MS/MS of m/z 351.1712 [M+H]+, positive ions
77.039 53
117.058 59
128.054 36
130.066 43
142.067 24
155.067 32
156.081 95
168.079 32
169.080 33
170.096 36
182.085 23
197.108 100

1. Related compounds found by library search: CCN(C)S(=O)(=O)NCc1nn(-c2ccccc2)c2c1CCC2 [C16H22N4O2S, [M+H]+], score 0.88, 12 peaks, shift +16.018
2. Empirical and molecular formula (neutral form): C21H22N2O3
3. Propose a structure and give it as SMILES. c1ccccc1-n1nc(COc2ccccc2OCCO)c2c1CCC2
4. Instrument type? Bruker timsTOF Pro 2
5. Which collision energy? 60 eV
6. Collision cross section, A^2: 181.3
